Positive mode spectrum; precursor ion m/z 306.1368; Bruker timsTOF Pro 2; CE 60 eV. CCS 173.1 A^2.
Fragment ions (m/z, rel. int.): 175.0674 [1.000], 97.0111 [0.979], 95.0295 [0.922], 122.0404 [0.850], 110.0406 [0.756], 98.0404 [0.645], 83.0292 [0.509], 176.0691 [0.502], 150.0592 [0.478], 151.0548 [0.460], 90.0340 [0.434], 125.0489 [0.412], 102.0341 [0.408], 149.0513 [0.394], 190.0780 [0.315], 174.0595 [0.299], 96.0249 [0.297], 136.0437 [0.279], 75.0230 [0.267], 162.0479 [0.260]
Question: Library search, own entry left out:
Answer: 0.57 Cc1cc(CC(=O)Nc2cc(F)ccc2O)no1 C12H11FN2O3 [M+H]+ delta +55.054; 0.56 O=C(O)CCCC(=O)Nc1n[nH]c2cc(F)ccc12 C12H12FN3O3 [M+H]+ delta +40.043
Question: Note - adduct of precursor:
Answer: [M+H]+
Question: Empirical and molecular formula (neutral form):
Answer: C14H16FN5O2
Question: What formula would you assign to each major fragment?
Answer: 122.0404 C7H5FN+, 110.0406 C6H5FN+, 95.0295 C6H4F+, 90.0340 C6H4N+, 75.0230 C6H3+
Question: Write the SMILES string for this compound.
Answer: CCOCC(=O)Nc1cc(-n2nnnc2C2CC2)ccc1F
